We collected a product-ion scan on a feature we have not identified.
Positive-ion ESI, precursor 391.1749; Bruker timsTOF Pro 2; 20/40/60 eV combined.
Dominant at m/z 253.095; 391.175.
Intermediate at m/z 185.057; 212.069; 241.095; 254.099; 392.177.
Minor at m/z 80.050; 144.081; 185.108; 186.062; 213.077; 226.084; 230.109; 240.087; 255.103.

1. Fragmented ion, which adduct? [M+H]+
2. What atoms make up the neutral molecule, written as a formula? C20H21F3N4O
3. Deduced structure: Cc1cc(C)n(-c2ccc(CNC(=O)C3(C#N)CCCC3)c(C(F)(F)F)c2)n1
